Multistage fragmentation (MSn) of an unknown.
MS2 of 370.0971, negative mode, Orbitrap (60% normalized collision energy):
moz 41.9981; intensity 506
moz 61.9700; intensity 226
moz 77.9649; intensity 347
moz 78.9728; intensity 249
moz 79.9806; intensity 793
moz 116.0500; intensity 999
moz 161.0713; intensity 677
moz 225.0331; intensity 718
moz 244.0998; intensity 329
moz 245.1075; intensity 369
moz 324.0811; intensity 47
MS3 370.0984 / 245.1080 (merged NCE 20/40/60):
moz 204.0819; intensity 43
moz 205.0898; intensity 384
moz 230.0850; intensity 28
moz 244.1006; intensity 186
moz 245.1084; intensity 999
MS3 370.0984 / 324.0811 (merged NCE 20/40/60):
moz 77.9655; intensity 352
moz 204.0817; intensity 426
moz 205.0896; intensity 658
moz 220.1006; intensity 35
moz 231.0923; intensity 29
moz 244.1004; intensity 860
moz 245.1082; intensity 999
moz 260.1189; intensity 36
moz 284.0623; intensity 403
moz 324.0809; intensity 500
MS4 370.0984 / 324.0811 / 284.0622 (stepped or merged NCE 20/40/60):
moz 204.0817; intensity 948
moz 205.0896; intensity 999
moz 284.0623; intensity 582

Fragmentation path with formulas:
C17H16N5O3S-, minus H2N2O gives C17H14N3O2S-, minus C2H2N gives C15H12N2O2S-
Which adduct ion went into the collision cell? [M-H]-. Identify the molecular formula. C17H17N5O3S. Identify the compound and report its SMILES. Cc1c(C)cc(S(N)(=O)=O)cc1NC(=O)c1cccc(-n2ccnn2)c1.
